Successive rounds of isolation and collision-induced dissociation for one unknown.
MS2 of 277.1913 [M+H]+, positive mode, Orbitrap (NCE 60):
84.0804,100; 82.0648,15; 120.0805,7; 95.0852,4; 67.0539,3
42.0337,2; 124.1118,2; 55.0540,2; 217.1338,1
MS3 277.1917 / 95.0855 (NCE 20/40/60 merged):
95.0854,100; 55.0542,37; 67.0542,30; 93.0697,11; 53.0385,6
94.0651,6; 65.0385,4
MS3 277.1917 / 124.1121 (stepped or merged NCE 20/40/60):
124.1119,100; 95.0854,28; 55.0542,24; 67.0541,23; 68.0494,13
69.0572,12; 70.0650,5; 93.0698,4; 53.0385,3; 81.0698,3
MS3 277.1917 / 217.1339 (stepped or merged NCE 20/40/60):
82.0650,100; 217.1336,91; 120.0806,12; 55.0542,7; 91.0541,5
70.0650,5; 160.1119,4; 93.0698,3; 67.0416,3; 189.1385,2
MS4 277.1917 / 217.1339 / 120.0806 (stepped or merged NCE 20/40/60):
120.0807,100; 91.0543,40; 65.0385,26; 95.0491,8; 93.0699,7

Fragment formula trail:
C16H25N2O2+, minus C9H14N2O2 gives C7H11+
C16H25N2O2+, minus C8H11NO2 gives C8H14N+
C16H25N2O2+, minus C3H8O gives C13H17N2O+, minus C5H7NO gives C8H10N+
Formula: C16H24N2O2
Smiles: Cc1ccccc1NC(=O)CN1CCCC1CC(C)O
